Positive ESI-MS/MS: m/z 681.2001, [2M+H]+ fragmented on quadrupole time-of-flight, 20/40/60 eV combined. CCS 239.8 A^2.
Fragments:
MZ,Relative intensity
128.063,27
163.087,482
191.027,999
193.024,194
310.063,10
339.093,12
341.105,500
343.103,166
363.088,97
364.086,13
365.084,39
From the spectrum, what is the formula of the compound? C19H17ClN2O2. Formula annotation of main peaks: 341.105 C19H18ClN2O2+, 191.027 C11H8ClO+, 163.087 C9H11N2O+. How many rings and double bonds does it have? 12. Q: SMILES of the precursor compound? CNC(=O)c1cccc(NCc2ccc(-c3ccccc3Cl)o2)c1. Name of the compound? 3-({[5-(2-chlorophenyl)furan-2-yl]methyl}amino)-N-methylbenzamide.
